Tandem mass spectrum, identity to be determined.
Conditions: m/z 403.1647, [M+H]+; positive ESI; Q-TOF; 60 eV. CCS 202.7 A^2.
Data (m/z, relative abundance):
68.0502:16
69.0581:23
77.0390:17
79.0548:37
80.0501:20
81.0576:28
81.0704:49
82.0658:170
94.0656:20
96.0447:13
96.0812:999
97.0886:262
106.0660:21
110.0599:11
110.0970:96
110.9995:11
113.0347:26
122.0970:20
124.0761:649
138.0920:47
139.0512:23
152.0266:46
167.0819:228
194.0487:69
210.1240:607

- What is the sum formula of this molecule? C19H23ClN6O2
- Translate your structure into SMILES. Cn1c(CN2CCC(C3(C)NC(=O)NC3=O)CC2)nnc1-c1ccc(Cl)cc1
